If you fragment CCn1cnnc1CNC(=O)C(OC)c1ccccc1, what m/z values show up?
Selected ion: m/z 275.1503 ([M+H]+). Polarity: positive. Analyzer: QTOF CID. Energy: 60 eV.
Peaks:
70.0408(0.069)
77.0393(0.262)
82.0403(0.094)
83.0485(0.036)
84.0558(0.037)
89.0385(0.026)
91.0546(1.000)
98.0718(0.025)
105.0339(0.179)
110.0719(0.179)
116.0501(0.041)
117.0583(0.055)
118.0656(0.121)
121.0654(0.112)
131.0604(0.032)
158.0712(0.027)
Ion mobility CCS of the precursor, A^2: 229.9
